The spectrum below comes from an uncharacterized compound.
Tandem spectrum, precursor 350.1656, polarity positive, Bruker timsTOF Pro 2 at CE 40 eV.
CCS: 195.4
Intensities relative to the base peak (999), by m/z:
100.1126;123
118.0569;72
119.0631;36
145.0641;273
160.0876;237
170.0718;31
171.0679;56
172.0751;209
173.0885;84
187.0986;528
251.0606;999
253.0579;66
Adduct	[M+H]+
Formula	C16H23N5O2S
Smiles	CC(NS(=O)(=O)N1CCCCCC1)c1ccc(-n2cncn2)cc1
